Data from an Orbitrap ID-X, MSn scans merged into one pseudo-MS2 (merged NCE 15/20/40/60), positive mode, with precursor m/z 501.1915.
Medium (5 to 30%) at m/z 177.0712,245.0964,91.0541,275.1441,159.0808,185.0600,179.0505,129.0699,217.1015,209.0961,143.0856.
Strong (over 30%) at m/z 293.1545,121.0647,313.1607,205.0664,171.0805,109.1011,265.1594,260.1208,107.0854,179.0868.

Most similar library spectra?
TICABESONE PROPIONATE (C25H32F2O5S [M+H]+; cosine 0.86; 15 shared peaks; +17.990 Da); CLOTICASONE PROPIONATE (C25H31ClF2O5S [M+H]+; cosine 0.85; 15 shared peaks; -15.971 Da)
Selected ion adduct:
[M+H]+
Best-fit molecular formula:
C25H31F3O5S
Compound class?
Steroids and steroid derivatives / Steroid esters
Proposed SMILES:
FC1CC2C3CC(C)C(OC(=O)CC)(C(=O)SCF)C3(C)CC(O)C2(F)C2(C)C=CC(=O)C=C12
What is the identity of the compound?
Fluticasone propionate
